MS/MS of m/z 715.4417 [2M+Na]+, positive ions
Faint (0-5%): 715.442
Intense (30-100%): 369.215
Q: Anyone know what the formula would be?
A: C20H30N2O3
Q: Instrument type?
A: Bruker timsTOF Pro 2
Q: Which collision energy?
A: 20/40/60 eV combined
Q: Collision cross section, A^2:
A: 284.1
